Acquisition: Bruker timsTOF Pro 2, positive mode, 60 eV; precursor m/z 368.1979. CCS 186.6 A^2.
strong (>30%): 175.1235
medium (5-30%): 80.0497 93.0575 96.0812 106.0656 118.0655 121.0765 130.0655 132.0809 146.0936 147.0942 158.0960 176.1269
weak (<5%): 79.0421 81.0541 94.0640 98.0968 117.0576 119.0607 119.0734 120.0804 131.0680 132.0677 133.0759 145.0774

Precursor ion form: [M+H]+. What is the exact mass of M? 367.1896. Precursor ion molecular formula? C21H26N3O3+. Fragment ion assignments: 175.1235 C11H15N2+; 147.0942 C9H11N2+; 130.0655 C9H8N+; 118.0655 C8H8N+; 106.0656 C7H8N+; 96.0812 C6H10N+; 93.0575 C6H7N+; 80.0497 C5H6N+. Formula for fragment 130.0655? C9H8N+. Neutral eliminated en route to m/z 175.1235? C10H11NO3. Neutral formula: C21H25N3O3. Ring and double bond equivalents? 11. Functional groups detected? urea; benzene ring; pyridine. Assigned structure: O=C(NCC1COc2ccccc2O1)N1CCCCCC1c1ccncc1.
